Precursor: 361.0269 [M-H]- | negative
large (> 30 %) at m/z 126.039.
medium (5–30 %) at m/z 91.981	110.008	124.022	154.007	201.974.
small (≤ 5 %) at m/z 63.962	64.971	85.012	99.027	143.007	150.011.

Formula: C14H16ClFN2O2S2
Fragments: 201.974 C7H5ClNO2S-; 124.022 C6H6NS-; 91.981 CH2NO2S-
Name: 1-(5-chloro-2-fluorophenyl)-N-[2-(5-ethyl-1,3-thiazol-2-yl)ethyl]methanesulfonamide
Smiles: CCc1cnc(CCNS(=O)(=O)Cc2cc(Cl)ccc2F)s1
Instrument: Bruker timsTOF Pro 2
Collision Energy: 40 eV
Ccs: 179.2
